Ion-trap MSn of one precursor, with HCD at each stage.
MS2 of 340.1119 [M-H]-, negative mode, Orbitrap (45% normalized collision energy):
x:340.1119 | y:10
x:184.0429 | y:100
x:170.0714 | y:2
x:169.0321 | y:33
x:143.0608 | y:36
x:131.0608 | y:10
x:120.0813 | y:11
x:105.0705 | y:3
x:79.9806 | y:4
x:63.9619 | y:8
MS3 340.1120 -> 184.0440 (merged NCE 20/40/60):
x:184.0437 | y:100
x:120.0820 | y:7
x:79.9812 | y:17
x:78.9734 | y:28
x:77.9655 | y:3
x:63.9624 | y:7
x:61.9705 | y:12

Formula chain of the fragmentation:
C18H18N3O2S- -(C10H8N2)-> C8H10NO2S-
{"formula": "C18H19N3O2S", "smiles": "Cc1ccc(C)c(S(=O)(=O)N2CC(c3nc4ccccc4[nH]3)C2)c1"}
